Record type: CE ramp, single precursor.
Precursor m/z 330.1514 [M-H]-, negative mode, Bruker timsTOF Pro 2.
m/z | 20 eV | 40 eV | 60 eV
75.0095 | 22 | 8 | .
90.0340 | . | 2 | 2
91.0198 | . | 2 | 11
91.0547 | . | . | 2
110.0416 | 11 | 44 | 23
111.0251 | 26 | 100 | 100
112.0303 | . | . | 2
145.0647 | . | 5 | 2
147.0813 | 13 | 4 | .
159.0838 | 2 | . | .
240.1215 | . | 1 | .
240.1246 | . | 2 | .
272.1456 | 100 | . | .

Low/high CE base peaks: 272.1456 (C17H19FNO-) / 111.0251 (C6H4FO-).
1. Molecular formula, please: C19H22FNO3
2. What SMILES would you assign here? Cc1ccc(CC(CO)CNC(=O)COc2ccc(F)cc2)cc1
